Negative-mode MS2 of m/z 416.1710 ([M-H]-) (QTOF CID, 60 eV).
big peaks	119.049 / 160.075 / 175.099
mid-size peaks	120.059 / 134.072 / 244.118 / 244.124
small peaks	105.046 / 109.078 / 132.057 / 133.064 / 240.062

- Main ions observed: 244.118 C12H14N5O-; 175.099 C9H11N4-; 134.072 C7H8N3-; 132.057 C7H6N3-
- Give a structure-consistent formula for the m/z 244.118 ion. C12H14N5O-
- The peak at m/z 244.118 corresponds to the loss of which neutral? C9H7F3
- Write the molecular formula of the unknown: C21H22F3N5O
- Structural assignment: Cc1nn(C)c(C)c1-c1cc(C(=O)NC2CC(c3cccc(C(F)(F)F)c3)C2)[nH]n1
